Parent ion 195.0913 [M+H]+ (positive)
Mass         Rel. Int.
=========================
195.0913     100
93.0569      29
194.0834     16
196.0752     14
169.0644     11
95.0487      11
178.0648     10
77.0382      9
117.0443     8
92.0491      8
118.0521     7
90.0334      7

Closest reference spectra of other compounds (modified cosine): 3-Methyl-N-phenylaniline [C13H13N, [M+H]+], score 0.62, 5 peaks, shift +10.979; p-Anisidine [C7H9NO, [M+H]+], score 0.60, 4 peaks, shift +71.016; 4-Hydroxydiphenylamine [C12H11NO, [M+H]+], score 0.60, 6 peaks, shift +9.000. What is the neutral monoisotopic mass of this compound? 194.0844. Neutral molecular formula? C13H10N2. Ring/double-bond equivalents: 10. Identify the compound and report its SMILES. Nc1c2ccccc2nc2ccccc12. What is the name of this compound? aminacrine. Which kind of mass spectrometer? Orbitrap ID-X. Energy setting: 60% (normalized).
